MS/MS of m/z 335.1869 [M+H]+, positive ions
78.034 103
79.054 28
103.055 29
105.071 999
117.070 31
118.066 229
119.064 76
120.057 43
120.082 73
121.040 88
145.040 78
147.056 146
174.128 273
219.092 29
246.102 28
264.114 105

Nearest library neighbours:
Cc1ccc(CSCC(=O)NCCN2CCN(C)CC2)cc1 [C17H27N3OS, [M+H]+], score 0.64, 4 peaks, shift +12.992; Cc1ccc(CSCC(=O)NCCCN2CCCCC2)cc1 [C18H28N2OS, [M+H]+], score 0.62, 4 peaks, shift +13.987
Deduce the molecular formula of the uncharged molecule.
C20H22N4O
Write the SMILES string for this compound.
O=c1cc(NCc2ccccc2CN2CCCC2)nc2ccccn12
Assigned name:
2-[({2-[(pyrrolidin-1-yl)methyl]phenyl}methyl)amino]-4H-pyrido[1,2-a]pyrimidin-4-one
MS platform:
Bruker timsTOF Pro 2
Collision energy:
40 eV
CCS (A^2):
178.0
